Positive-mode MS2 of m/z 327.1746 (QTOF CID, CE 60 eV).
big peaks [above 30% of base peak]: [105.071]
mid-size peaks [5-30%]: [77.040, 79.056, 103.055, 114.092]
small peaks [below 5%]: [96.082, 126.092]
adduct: [M+H]+
formula: C16H26N2O3S
groups: alcohol, tertiary amine, sulfonamide, benzene ring, piperidine
smiles: Cc1cccc(CS(=O)(=O)NCCCN2CCC(O)CC2)c1
name: N-[3-(4-hydroxypiperidin-1-yl)propyl]-1-(3-methylphenyl)methanesulfonamide
